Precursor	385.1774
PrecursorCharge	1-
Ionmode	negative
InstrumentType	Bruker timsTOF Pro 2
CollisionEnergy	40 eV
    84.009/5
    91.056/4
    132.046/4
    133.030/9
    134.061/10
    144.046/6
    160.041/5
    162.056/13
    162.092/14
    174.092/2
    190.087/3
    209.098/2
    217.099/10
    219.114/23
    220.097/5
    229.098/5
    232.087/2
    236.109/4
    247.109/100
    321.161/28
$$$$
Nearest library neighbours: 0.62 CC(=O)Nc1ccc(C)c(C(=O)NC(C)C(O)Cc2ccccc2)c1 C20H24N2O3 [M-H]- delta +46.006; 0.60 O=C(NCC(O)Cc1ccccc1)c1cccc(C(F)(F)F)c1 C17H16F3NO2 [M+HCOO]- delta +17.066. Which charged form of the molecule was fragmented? [M+HCOO]-. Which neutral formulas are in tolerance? C20H24N2O3 (+1.5 ppm), C17H25FN2O4 (-1.9 ppm), C20H24F4 (-6.5 ppm), C8H21F5N8O (+9.8 ppm), C12H25FN4O6 (+9.9 ppm); 43 CHNOPSFCl formulas within 10 ppm. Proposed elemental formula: C20H24N2O3. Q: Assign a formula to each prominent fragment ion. 321.161 C20H21N2O2-, 247.109 C13H15N2O3-, 219.114 C12H15N2O2-, 217.099 C12H13N2O2-, 162.092 C10H12NO-, 162.056 C9H8NO2-, 134.061 C8H8NO-, 133.030 C8H5O2-. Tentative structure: N(CC(O)Cc1ccccc1)C(=O)c1cccc(C(=O)NCCC)c1.
